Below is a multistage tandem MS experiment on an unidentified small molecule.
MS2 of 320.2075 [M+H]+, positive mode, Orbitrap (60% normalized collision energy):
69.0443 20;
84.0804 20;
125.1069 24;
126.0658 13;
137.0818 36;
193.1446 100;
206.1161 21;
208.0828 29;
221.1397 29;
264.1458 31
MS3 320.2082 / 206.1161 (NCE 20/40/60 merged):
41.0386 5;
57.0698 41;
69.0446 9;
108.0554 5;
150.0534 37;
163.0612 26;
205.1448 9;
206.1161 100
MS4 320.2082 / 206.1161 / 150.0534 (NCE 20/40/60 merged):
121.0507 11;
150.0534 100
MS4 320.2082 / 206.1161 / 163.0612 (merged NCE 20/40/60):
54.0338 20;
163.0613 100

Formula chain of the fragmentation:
C16H26N5O2+, minus C6H12NO gives C10H14N4O+, minus C4H8 gives C6H6N4O+
C16H26N5O2+, minus C6H12NO gives C10H14N4O+, minus C3H7 gives C7H7N4O+
- State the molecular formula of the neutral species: C16H25N5O2
- Deduced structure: N1(CC(C)C)CCn2c1nc1c2c(=O)n(CC(C)C)c(=O)n1C
